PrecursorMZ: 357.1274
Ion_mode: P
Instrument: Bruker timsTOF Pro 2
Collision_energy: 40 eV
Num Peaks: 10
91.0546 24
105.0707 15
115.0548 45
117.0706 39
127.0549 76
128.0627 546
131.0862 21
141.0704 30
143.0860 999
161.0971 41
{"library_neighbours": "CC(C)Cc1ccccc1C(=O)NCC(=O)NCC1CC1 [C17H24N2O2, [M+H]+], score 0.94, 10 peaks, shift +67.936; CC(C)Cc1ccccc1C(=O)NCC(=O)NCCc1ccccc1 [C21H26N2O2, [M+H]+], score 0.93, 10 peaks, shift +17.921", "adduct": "[M+H]+", "neutral_mass": "356.1195", "formula": "C19H20N2O3S", "name": "3-(4-methanesulfonylphenyl)-5-[2-(2-methylpropyl)phenyl]-1,2,4-oxadiazole", "smiles": "CC(C)Cc1ccccc1-c1nc(-c2ccc(S(C)(=O)=O)cc2)no1"}
